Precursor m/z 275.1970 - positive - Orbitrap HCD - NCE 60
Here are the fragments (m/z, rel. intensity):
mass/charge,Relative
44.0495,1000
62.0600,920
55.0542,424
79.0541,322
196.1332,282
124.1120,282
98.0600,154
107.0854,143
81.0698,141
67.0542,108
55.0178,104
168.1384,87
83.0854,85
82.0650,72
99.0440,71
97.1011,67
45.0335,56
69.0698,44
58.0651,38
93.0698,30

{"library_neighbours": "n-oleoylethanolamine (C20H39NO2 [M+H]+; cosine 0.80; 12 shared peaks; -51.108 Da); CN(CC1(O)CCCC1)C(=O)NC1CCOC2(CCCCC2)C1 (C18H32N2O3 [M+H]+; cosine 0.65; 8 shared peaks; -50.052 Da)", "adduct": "[M+H]+", "formula": "C13H26N2O4", "fragments": "62.0600 C2H8NO+; 55.0542 C4H7+; 44.0495 C2H6N+", "smiles": "O=C(CCCCCCCC(=O)NCCO)NCCO", "name": "Adelmidrol"}
